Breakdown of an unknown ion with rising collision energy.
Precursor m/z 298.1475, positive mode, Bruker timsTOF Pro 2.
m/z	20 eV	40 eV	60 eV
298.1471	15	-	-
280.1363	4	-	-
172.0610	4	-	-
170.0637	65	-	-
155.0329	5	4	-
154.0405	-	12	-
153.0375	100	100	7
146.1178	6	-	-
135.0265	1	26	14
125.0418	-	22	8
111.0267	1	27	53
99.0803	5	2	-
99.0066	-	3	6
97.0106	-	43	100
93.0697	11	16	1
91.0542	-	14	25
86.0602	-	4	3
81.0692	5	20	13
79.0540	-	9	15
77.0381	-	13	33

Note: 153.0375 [C8H9OS+] is the top peak at low CE, replaced by 97.0106 [C5H5S+] once the energy is high.
{"adduct": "[M+H]+", "fragments": "170.0637 C8H12NOS+; 153.0375 C8H9OS+; 135.0265 C8H7S+; 125.0418 C7H9S+; 111.0267 C6H7S+; 97.0106 C5H5S+; 93.0697 C7H9+; 91.0542 C7H7+", "formula": "C15H23NO3S", "smiles": "C1COCCC1(CCO)NC(=O)CCCc1cccs1"}
